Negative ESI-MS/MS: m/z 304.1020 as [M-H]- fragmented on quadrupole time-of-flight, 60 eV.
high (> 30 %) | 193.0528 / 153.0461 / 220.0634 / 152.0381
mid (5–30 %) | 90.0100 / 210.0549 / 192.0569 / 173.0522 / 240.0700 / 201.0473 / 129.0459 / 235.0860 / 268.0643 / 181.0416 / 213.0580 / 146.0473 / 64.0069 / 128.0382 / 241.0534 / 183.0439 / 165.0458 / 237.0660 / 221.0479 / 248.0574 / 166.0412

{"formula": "C14H13F2N5O", "precursor_ion": "C14H12F2N5O-", "smiles": "Cc1ccc(Nc2ncnc3c2cnn3C)cc1OC(F)F"}
